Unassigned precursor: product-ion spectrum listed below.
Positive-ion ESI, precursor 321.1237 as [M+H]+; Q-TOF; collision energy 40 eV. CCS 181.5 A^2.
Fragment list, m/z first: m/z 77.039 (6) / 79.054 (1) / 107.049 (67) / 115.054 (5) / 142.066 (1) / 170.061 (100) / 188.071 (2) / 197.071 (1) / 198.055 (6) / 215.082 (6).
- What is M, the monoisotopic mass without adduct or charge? 320.1161
- The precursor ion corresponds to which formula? C19H17N2O3+
- Which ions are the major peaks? 170.061 C11H8NO+; 107.049 C7H7O+; 77.039 C6H5+
- Telltale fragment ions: 107.049 = hydroxybenzyl, 77.039 = phenyl
- MolecularFormula: C19H16N2O3
- Top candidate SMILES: O=C(NCc1ccc(O)cc1)c1cc(Oc2ccccc2)ccn1
